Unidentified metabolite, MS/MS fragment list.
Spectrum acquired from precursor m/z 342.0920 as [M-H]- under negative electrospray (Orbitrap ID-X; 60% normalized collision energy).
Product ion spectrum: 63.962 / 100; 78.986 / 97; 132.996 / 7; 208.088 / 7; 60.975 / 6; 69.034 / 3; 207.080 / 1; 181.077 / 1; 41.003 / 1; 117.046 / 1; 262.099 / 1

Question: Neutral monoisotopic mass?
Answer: 343.0991
Question: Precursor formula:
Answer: C17H16N3O3S-
Question: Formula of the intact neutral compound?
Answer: C17H17N3O3S
Question: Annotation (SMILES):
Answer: O=C(CCS(C)(=O)=O)Nc1ccc(-n2cnc3ccccc32)cc1
